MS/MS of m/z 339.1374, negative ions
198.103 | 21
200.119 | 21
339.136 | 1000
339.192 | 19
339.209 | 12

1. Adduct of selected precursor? [M-H]-
2. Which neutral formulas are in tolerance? C19H21ClN4 (-2.3 ppm), C14H23F3N2O2S (+4.2 ppm), C16H30ClFS2 (-4.3 ppm), C9H24N8O2S2 (-5.0 ppm); 32 CHNOPSFCl formulas within 5 ppm
3. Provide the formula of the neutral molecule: C19H21ClN4
4. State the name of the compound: Liproxstatin-1
5. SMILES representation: c12ccccc1NC(=NCc1cccc(Cl)c1)C1(CCNCC1)N2
6. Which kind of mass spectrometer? Orbitrap ID-X
7. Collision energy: NCE 20
